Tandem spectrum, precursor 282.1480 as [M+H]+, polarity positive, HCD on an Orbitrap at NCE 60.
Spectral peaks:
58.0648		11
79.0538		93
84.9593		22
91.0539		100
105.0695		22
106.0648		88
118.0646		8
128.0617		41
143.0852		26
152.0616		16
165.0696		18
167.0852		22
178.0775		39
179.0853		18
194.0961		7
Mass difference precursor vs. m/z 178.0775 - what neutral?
C4H10NO2
Formula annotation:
C18H19NO2
What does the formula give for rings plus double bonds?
10
Q: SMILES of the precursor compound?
CC(C)C1NC(=O)OC1(c1ccccc1)c1ccccc1
